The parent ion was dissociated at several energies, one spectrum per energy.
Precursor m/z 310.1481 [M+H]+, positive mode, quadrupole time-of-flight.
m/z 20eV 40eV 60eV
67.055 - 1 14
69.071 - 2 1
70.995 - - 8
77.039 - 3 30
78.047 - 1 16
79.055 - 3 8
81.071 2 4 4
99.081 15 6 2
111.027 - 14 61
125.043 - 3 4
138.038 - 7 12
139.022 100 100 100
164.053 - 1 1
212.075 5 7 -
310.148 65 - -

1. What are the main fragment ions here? 139.022 C7H7OS+, 138.038 C7H8NS+, 111.027 C6H7S+, 99.081 C6H11O+, 67.055 C5H7+
2. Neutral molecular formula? C16H23NO3S
3. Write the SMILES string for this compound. Cc1cc(C(=O)N(CC2CCOCC2)C2COC2)c(C)s1
